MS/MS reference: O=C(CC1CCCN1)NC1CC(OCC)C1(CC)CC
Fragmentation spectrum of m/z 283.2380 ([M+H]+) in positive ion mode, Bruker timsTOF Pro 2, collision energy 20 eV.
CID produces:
strong (>30%): 214.1809 [C12H24NO2+] 283.2385 [C16H31N2O2+]
medium (5-30%): 70.0667 [C4H8N+] 109.1021 [C8H13+] 126.1287 [C8H16N+] 155.1440 [C10H19O+] 168.1392 [C10H18NO+]
weak (<5%): 172.1704 [C10H22NO+]
CCS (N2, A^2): 177.7
